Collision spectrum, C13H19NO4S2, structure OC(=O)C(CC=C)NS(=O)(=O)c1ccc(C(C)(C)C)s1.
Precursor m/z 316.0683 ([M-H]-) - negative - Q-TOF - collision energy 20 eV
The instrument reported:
139.0585:410; 203.0211:797; 218.0316:390; 316.0685:1000
CCS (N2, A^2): 185.7
